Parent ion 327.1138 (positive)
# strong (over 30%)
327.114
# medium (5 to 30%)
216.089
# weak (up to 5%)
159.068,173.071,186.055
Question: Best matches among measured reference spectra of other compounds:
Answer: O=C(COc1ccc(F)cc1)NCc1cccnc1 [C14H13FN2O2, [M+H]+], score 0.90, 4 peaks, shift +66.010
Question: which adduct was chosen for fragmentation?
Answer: [M+H]+
Question: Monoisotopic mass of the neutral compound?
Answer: 326.1067
Question: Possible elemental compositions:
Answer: C18H15FN2O3 (-0.5 ppm), C12H23ClN2O4S (-0.6 ppm), C11H15FN8OS (-2.6 ppm), C13H24ClO5P (+4.7 ppm); 33 CHNOPSFCl formulas within 5 ppm
Question: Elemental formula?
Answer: C18H15FN2O3
Question: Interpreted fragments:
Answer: 216.089 C12H12N2O2+, 173.071 C10H9N2O+
Question: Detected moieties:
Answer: amide; benzene ring; pyridine; furan; aryl fluoride
Question: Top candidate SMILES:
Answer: O=C(COc1ccc(F)cc1)NCc1ccnc(-c2ccco2)c1
Question: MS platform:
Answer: Orbitrap ID-X
Question: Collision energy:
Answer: 20% (normalized)
